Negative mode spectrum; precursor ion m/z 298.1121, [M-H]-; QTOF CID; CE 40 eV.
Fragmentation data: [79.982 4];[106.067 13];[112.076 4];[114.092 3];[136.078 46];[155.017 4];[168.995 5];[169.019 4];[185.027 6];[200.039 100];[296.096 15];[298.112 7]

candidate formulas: C14H21NO4S (+0.8 ppm), C9H22ClN5O2S (+3.7 ppm), C12H20F3NO2S (+9.0 ppm); 30 CHNOPSFCl formulas within 10 ppm
formula: C14H21NO4S
fragments: 200.039 C8H10NO3S-; 185.027 C8H9O3S-; 169.019 C7H7NO2S-; 168.995 C7H5O3S-; 155.017 C7H7O2S-
smiles: COCc1cccc(S(=O)(=O)NC2CCC(CO)C2)c1
